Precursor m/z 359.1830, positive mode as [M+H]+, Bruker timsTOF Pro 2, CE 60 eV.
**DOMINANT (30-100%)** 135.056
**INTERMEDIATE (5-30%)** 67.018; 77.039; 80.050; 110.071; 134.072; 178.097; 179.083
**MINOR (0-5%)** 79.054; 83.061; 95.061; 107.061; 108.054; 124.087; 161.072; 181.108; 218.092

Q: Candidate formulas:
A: C15H31ClO7 (-0.3 ppm), C16H30Cl2F2N2 (+0.9 ppm), C17H22N6O3 (+1.1 ppm), C10H28ClN8O2P (-1.2 ppm), C10H27N6O6P (+7.7 ppm); 65 CHNOPSFCl formulas within 10 ppm
Q: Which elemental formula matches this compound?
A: C17H22N6O3
Q: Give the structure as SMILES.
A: CC1Cc2c(C(=O)N3CCN(c4cnn(C)c4)C(=O)C3)n[nH]c2C(C)O1
